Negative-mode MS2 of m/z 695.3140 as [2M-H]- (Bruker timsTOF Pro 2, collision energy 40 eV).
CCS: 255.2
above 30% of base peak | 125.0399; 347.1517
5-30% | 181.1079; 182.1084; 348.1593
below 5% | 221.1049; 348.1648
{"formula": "C17H21FN4O3", "fragments": "221.1049 C10H13N4O2-", "groups": "amide, benzene ring, aryl fluoride", "smiles": "Cc1ccc(F)c(OCC(=O)N(C)CC2OCCC2c2ncn[nH]2)c1", "name": "2-(2-fluoro-5-methylphenoxy)-N-methyl-N-{[(2S,3S)-3-(1H-1,2,4-triazol-5-yl)oxolan-2-yl]methyl}acetamide"}
